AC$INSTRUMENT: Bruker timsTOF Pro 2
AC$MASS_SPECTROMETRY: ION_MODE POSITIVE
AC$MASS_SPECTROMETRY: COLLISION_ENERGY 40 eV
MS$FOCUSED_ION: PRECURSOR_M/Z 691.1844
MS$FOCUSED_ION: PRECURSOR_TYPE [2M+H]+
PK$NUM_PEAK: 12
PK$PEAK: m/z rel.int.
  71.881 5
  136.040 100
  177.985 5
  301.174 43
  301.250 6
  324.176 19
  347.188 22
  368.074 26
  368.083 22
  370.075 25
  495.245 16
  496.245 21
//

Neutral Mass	345.0880
Formula	C17H16ClN3O3
Fragments	136.040 C7H6NO2+
Smiles	O=C(Cn1ccccc1=O)NC1CCN(c2cccc(Cl)c2)C1=O
